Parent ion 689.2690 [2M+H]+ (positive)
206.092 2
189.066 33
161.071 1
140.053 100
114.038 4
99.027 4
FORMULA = C17H20N4O2S
RDBE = 10
SMILES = n1c(C)sc(C(C)NC(=O)c2cccc(N3CCNC3=O)c2)c1C
INSTRUMENT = Bruker timsTOF Pro 2
COLLISION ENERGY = 60 eV
CCS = 245.2
